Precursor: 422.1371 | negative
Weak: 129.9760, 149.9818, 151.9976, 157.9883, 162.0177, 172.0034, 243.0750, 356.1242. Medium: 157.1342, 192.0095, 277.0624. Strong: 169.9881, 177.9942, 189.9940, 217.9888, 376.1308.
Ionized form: [M+HCOO]-. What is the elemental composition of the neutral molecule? C16H22F3N3O2S. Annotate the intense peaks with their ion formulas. 376.1308 C16H21F3N3O2S-; 217.9888 C8H3F3NOS-; 177.9942 C6H3F3NS-. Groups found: amide, thioether, pyridine, trifluoromethyl. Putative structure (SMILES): CCN(CC(=O)NC(C)(C)C)C(=O)CSc1ccc(C(F)(F)F)cn1. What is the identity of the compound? N-tert-butyl-2-(N-ethyl-2-{[5-(trifluoromethyl)pyridin-2-yl]sulfanyl}acetamido)acetamide. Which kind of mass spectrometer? Bruker timsTOF Pro 2. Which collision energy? stepped 20/40/60 eV. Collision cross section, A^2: 195.0.
